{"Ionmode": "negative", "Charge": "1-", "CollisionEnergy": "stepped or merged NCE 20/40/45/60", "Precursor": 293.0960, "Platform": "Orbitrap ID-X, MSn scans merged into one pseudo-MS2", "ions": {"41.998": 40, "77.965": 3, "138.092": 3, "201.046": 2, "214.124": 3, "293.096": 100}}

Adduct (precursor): [M-H]-. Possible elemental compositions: C12H20FO5P (+0.1 ppm), C9H19ClN6OS (+1.1 ppm), C14H18N2O3S (-1.8 ppm), C16H19ClO3 (+3.4 ppm); 18 CHNOPSFCl formulas within 5 ppm. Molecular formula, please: C14H18N2O3S. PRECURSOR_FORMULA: C14H17N2O3S-. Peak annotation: 41.998 CNO-. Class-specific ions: 41.998 = cyanate. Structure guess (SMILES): O=C(NS(=O)(=O)Cc1cccnc1)C1CCC2CC2C1.
